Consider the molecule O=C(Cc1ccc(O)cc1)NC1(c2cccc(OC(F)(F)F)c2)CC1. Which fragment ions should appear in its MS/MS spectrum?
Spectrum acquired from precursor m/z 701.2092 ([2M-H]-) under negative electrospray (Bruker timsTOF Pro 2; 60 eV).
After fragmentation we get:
84.9911:14 <CF3O->
84.9967:2
264.1030:5 <C17H14NO2->
350.1013:100 <C18H15F3NO3->
